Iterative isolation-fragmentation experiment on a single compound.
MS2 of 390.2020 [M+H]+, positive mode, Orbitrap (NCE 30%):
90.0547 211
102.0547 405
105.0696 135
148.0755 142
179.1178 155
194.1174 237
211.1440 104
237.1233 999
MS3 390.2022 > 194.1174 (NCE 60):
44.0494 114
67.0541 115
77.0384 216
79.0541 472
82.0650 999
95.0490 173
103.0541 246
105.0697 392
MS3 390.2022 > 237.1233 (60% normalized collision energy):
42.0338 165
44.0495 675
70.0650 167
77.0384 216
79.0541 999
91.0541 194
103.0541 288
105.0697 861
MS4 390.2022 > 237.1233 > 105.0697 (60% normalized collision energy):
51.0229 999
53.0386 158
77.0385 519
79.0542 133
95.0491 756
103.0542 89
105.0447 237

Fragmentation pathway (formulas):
C20H28N3O5+ -(C9H12N2O3)-> C11H16NO2+
C20H28N3O5+ -(C8H11NO2)-> C12H17N2O3+ -(C4H8N2O3)-> C8H9+
Formula	C20H27N3O5
Smiles	COc1cccc(NC(=O)N2C3CCC2CC2(C3)CN(C)C(=O)CO2)c1OC
